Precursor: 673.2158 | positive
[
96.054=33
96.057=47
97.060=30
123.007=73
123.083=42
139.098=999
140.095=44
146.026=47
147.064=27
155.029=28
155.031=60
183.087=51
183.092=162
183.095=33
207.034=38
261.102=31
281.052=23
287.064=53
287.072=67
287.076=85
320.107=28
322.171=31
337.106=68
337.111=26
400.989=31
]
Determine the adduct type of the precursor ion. [2M+H]+
Write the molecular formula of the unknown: C12H15F3N4O4
Please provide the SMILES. COC(CC(=O)N1Cc2nnc(C)n2CC1C(=O)O)C(F)(F)F
Which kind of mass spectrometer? Bruker timsTOF Pro 2
CE: 60 eV
Collision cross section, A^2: 241.9
